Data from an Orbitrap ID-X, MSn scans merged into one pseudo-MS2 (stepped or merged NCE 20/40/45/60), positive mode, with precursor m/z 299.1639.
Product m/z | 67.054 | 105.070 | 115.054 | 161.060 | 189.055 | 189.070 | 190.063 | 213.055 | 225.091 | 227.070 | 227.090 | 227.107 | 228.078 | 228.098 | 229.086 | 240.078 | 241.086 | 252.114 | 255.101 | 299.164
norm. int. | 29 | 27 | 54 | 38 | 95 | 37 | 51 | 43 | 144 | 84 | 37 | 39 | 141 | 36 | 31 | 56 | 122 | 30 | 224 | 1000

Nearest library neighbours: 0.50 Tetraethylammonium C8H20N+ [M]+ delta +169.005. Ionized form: [M+H-H2O]+. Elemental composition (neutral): C19H24O4. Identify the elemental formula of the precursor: C19H23O3+. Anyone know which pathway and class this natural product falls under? Polyketides / Aromatic polyketides. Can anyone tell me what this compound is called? 6-[(3E,5E,7S)-5,7-dimethyl-2-oxonona-3,5-dienyl]-2,4-dihydroxy-3-methylbenzaldehyde. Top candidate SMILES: CCC(C)C=C(C)C=CC(=O)Cc1cc(O)c(C)c(O)c1C=O.
